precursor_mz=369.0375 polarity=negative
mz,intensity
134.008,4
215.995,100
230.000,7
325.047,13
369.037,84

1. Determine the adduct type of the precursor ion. [M-H]-
2. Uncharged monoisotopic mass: 370.0446
3. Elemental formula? C18H14N2O3S2
4. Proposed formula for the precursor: C18H13N2O3S2-
5. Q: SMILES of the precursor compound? O=C(O)C1C2CN(C(=O)c3ccc(-c4nc5ccccc5s4)s3)CC21
6. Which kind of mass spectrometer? Bruker timsTOF Pro 2
7. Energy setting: 20/40/60 eV combined
8. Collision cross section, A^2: 202.5
